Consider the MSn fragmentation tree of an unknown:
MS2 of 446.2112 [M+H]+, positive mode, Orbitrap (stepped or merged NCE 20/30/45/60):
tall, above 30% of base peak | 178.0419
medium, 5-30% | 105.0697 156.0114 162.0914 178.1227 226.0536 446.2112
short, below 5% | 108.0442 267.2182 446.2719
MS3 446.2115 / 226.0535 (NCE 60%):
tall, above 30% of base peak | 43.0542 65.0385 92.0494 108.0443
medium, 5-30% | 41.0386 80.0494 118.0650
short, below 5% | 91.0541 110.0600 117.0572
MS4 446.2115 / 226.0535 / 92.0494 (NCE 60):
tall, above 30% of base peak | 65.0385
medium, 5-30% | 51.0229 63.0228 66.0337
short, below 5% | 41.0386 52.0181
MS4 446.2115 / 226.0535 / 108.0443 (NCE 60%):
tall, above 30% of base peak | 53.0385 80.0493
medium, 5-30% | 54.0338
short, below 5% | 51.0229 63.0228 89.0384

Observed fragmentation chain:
C23H32N3O4S+, minus C13H20N2O gives C10H12NO3S+, minus C4H6O3S gives C6H6N+
1. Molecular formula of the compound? C23H31N3O4S
2. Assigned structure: CC(C)C(=O)Nc1ccc(S(=O)(=O)NCCCN2CCOC(c3ccccc3)C2)cc1
